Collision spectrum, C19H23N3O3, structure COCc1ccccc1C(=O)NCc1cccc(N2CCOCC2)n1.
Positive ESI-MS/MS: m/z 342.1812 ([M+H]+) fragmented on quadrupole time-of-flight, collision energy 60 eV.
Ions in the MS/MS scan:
(177.1034 54) [C10H13N2O+]|(149.0613 277) [C9H9O2+]|(147.0926 43) [C9H11N2+]|(134.0842 32) [C8H10N2+]|(133.0764 88) [C8H9N2+]|(132.0690 58) [C8H8N2+]|(120.0708 138) [C7H8N2+]|(119.0510 535) [C8H7O+]|(106.0658 75) [C7H8N+]|(93.0579 39) [C6H7N+]|(92.0497 43) [C6H6N+]|(91.0549 999) [C7H7+]
